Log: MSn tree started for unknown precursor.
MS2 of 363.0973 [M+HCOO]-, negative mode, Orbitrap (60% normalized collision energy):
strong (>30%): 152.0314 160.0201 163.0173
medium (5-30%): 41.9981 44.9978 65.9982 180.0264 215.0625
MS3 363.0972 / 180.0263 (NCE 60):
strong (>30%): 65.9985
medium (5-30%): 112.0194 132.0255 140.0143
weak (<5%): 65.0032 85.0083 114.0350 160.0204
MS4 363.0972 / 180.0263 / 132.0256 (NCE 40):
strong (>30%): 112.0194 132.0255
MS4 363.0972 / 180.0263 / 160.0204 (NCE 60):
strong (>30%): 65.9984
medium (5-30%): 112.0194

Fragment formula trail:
C15H15F4N2O4-, minus C6H11F2NO3 gives C9H4F2NO-, minus CHFO gives C8H3FN-
C15H15F4N2O4-, minus C6H11F2NO3 gives C9H4F2NO-, minus FH gives C9H3FNO-
Formula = C14H14F4N2O2
Smiles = FC(F)(F)c1cc(F)ccc1CNC(=O)C1CCCC(=O)N1
